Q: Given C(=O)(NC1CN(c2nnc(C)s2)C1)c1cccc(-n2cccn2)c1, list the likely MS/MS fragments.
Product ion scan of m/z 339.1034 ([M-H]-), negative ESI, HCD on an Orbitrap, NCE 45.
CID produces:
Masse 143.0607, Int. 999 "C9H7N2-"
Masse 57.9751, Int. 727
Masse 212.0819, Int. 646 "C12H10N3O-"
Masse 99.0016, Int. 447 "C3H3N2S-"
Masse 114.0125, Int. 381 "C3H4N3S-"
Masse 116.0500, Int. 374 "C8H6N-"
Masse 67.0296, Int. 333 "C3H3N2-"
Masse 41.9980, Int. 263 "CNO-"
Masse 140.0280, Int. 207 "C5H6N3S-"
Masse 185.0711, Int. 195 "C11H9N2O-"
Masse 158.0599, Int. 124
Masse 197.0587, Int. 117
Masse 186.0666, Int. 83 "C10H8N3O-"
Masse 72.9859, Int. 79
Masse 141.0457, Int. 63 "C9H5N2-"
